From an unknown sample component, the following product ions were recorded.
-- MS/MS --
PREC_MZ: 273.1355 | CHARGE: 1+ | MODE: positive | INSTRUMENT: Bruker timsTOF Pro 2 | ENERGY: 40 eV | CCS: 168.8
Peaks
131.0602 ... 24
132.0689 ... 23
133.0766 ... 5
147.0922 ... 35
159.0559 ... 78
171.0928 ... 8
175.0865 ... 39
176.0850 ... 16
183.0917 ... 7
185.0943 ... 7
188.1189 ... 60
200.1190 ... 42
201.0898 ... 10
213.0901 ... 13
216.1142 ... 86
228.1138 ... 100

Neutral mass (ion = [M+H]+): 273.1355 - 1.0073 = 272.1282 Da.
How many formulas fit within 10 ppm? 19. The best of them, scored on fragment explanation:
C11H17FN4O3 -0.9 ppm, 62%
C12H21N2O3P -2.8 ppm, 72%
C14H16N4O2 +3.3 ppm, 100%
C13H21ClN2O2 -3.4 ppm, 57%
Chosen: C14H16N4O2. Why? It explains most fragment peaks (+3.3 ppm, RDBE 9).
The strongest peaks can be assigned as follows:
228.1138 C13H14N3O+, loss of formamide (or NH3 + CO) (CH3NO)
216.1142 C12H14N3O+, loss of C2H3NO
200.1190 C12H14N3+, loss of C2H3NO2
188.1189 C11H14N3+, loss of C3H3NO2
159.0559 C9H7N2O+, loss of C5H10N2O
133.0766 C8H9N2+, loss of C6H8N2O2
132.0689 C8H8N2+, loss of C6H9N2O2
131.0602 C8H7N2+, loss of C6H10N2O2
Explained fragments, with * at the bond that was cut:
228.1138 *CCC(*)(C)NC(=O)c1ccn2cc(C)nc2c1
216.1142 *CC(*)(C)NC(=O)c1ccn2cc(C)nc2c1
159.0559 *C(=O)c1ccn2cc(C)nc2c1
133.0766 *c1ccn2cc(C)nc2c1
Pretty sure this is 2-methyl-N-(3-methyl-2-oxopyrrolidin-3-yl)imidazo[1,2-a]pyridine-7-carboxamide, C14H16N4O2, SMILES Cc1cn2ccc(C(=O)NC3(C)CCNC3=O)cc2n1.
